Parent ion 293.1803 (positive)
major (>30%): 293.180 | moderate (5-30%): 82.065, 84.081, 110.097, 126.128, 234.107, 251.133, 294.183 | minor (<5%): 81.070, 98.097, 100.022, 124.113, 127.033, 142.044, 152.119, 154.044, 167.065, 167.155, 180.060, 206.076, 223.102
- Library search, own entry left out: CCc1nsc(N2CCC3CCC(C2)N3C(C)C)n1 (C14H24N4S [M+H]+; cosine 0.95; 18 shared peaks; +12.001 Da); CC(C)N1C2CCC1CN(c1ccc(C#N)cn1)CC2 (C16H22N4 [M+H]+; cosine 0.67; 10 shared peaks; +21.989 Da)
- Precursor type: [M+H]+
- Formula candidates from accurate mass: C12H25FN4OS (-1.0 ppm), C16H30Cl2 (+1.9 ppm), C15H24N4S (+2.9 ppm), C13H26FN2O2P (+4.9 ppm), C11H24N4O5 (-5.6 ppm); 13 CHNOPSFCl formulas within 10 ppm
- Identify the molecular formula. C15H24N4S
- Please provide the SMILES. C1CC2CCN(c3nc(C4CC4)ns3)CC1N2C(C)C
- What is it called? 3-(3-cyclopropyl-1,2,4-thiadiazol-5-yl)-9-(propan-2-yl)-3,9-diazabicyclo[4.2.1]nonane
- MS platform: Bruker timsTOF Pro 2
- Energy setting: 20/40/60 eV combined
- Collision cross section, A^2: 165.1
